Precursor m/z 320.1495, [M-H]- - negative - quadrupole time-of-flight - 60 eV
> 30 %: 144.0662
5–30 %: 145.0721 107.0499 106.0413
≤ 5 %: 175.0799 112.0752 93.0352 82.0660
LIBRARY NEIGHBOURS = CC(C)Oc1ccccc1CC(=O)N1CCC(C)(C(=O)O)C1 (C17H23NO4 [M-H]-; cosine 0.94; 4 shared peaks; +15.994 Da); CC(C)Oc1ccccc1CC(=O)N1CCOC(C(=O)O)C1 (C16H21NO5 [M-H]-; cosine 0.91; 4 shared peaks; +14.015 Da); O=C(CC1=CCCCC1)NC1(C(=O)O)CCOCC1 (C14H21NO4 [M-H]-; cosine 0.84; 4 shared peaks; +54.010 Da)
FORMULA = C17H23NO5
FRAGMENTS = 144.0662 C6H10NO3-; 112.0752 C6H10NO-; 107.0499 C7H7O-; 106.0413 C7H6O-; 93.0352 C6H5O-; 82.0660 C5H8N-
GROUPS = carboxylic acid, amide, phenol, benzene ring, morpholine
SMILES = CC(C)(Cc1ccc(O)cc1)C(=O)N1CCOC(C)(C(=O)O)C1
NAME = 4-[3-(4-hydroxyphenyl)-2,2-dimethylpropanoyl]-2-methylmorpholine-2-carboxylic acid
